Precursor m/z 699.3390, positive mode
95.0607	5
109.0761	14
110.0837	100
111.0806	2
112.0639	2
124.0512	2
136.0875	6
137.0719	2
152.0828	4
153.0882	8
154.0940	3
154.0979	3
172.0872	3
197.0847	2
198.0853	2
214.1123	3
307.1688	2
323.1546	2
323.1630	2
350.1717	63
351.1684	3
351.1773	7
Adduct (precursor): [2M+H]+. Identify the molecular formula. C18H19N7O. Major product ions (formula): 350.1717 C18H20N7O+, 152.0828 C7H10N3O+, 136.0875 C7H10N3+, 110.0837 C6H10N2+, 109.0761 C6H9N2+, 95.0607 C5H7N2+. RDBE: 13. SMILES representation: Cn1cncc1CCC(=O)Nc1n[nH]c2c1c(-c1ccccc1)nn2C. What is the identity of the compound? 3-(1-methyl-1H-imidazol-5-yl)-N-{6-methyl-4-phenyl-1H,6H-[1,2]diazolo[3,4-c]pyrazol-3-yl}propanamide. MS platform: Bruker timsTOF Pro 2. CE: 60 eV. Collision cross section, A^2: 243.7.
